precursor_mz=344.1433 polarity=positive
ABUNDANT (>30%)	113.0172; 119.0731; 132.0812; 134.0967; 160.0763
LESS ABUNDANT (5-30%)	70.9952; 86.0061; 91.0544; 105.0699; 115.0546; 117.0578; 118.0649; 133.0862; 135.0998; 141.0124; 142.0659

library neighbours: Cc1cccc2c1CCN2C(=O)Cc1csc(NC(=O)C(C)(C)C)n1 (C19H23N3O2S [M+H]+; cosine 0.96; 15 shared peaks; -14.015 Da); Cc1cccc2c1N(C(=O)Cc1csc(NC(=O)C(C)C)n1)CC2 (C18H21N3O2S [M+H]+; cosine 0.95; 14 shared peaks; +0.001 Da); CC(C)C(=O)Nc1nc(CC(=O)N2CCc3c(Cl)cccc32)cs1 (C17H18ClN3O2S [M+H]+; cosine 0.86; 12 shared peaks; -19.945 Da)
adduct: [M+H]+
neutral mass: 343.1354
candidate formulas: C18H21N3O2S (+1.7 ppm), C9H22ClN7O5 (-3.1 ppm), C16H23FNO4P (+3.4 ppm), C14H25Cl2F2N3 (-9.7 ppm); 59 CHNOPSFCl formulas within 10 ppm
formula: C18H21N3O2S
smiles: Cc1cccc2c1CCN2C(=O)Cc1csc(NC(=O)C(C)C)n1
instrument: Bruker timsTOF Pro 2
collision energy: 60 eV
ccs: 189.3
